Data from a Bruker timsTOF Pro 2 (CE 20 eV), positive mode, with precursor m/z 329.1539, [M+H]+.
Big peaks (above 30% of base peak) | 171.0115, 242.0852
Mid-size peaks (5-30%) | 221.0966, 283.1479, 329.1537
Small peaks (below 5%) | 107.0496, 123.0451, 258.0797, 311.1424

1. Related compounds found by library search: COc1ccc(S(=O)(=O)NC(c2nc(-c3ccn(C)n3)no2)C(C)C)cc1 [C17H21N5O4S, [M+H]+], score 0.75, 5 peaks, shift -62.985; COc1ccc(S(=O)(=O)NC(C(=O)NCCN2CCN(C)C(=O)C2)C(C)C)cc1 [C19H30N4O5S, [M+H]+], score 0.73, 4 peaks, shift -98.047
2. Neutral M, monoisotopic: 328.1457
3. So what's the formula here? C15H24N2O4S
4. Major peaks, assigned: 283.1479 C14H23N2O2S+; 242.0852 C11H16NO3S+; 221.0966 C8H17N2O3S+; 171.0115 C7H7O3S+
5. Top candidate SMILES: CCN(C)C(=O)C(NS(=O)(=O)c1ccc(OC)cc1)C(C)C
